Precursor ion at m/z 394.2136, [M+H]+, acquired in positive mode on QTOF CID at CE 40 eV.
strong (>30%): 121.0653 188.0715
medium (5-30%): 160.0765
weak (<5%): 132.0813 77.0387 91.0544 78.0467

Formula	C23H27N3O3
Smiles	COc1ccc(CN2CCN(C(=O)c3ccccc3N3CCCC3=O)CC2)cc1
